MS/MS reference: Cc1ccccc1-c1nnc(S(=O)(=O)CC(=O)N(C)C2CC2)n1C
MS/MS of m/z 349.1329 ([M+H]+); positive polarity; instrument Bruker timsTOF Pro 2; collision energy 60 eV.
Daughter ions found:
72.0812 4 C4H10N+
82.0291 4 C4H4NO+
84.0813 8 C5H10N+
89.0390 20 C7H5+
91.0547 53 C7H7+
106.0656 14
115.0546 8
116.0499 100
118.0649 35
119.0495 70
131.0609 3
131.0733 4
132.0781 18
133.0770 11
145.0764 3
147.0922 4
172.0873 6 C10H10N3+
174.1028 58 C10H12N3+
186.1030 6
214.0980 4
Ion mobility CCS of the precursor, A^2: 180.6
